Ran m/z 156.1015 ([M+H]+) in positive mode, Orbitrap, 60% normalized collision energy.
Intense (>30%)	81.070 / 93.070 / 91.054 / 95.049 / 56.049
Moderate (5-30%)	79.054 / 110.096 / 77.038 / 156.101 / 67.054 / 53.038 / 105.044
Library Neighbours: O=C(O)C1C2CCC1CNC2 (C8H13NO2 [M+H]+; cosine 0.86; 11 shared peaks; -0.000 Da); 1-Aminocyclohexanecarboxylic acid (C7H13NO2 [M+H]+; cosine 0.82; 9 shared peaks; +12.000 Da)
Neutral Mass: 155.0946
Candidate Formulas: C8H13NO2 (-2.6 ppm)
Formula: C8H13NO2
Smiles: O=C(O)C12CCC(CC1)NC2
